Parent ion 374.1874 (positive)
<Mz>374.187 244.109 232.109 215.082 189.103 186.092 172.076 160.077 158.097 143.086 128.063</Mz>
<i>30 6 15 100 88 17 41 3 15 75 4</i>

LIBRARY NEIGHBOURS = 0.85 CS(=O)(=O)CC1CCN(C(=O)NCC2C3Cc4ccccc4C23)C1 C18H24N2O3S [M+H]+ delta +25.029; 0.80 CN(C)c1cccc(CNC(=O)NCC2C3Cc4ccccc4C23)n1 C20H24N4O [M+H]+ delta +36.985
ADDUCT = [M+H]+
FORMULA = C23H23N3O2
FRAGMENTS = 215.082 C12H11N2O2+; 189.103 C11H13N2O+; 143.086 C11H11+
SMILES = C1(=O)Nc2ccccc2C12CCN(C(=O)NCC1C3Cc4ccccc4C13)C2
INSTRUMENT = Bruker timsTOF Pro 2
COLLISION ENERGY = 20 eV
CCS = 195.7
